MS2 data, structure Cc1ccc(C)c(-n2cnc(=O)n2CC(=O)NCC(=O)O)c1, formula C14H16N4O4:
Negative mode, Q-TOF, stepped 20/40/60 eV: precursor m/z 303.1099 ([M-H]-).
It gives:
(97.041, 10)
(105.071, 6)
(130.066, 8)
(133.065, 8)
(141.030, 44)
(144.069, 4)
(145.077, 23)
(157.077, 3)
(159.092, 6)
(161.072, 55)
(187.088, 3)
(188.083, 13)
(216.115, 37)
(228.079, 3)
(259.121, 3)
(303.111, 100)
Collision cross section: 173.2
